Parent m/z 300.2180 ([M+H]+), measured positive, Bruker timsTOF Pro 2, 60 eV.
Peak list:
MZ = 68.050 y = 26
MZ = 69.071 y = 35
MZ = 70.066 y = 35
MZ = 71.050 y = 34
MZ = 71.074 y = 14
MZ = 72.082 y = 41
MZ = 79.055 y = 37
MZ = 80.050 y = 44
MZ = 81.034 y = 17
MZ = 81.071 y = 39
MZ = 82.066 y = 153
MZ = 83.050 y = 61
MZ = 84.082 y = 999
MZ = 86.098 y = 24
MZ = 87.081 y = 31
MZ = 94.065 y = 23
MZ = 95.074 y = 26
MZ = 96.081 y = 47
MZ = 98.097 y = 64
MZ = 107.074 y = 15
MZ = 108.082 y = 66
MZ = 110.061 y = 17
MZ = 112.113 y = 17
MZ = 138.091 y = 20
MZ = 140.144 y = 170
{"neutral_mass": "299.2097", "precursor_ion": "C16H30NO4+", "formula": "C16H29NO4", "rdbe": "3", "smiles": "C(CCCC)(C(=O)OC)N1CC(C)(C)OC2(CCOC2)C1"}
